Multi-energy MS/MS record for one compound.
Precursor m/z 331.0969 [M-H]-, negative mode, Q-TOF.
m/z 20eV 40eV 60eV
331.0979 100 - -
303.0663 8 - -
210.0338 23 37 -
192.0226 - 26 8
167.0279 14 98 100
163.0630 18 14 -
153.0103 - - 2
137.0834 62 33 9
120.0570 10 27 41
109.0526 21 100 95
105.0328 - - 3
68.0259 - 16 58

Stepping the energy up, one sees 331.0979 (C16H16ClN4O2-) lose its lead to 167.0279 (C9H8ClO-).
{"formula": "C16H17ClN4O2", "smiles": "O=C(NC1(c2nnc[nH]2)CCC1)C1COc2ccc(Cl)cc2C1"}
